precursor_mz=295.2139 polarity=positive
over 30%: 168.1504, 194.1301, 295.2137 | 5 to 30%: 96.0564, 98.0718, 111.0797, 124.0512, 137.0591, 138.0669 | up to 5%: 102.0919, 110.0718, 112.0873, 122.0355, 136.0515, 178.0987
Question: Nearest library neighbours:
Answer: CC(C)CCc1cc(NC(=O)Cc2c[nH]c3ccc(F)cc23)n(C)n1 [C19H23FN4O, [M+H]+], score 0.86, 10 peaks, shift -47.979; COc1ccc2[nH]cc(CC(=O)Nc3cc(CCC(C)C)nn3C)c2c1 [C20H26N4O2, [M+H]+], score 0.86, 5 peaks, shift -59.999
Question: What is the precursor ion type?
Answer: [M+H]+
Question: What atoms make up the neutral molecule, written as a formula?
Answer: C15H26N4O2
Question: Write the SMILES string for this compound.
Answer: Cn1nc(CC(C)(C)C)cc1NC(=O)NCC1CCCO1
Question: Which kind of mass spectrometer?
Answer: Bruker timsTOF Pro 2
Question: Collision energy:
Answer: 20/40/60 eV combined
Question: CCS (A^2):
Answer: 176.7
